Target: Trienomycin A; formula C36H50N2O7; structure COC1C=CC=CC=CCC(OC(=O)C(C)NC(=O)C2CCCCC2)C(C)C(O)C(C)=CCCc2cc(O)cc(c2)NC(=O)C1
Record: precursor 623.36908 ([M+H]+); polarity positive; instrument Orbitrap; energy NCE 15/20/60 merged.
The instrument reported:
|MZ|abundance|
|---|---|
|83.08526|7|
|91.05401|7|
|148.07568|12|
|200.12833|7|
|346.21680|7|
|374.21184|100|
|392.22245|20|
|406.23806|32|
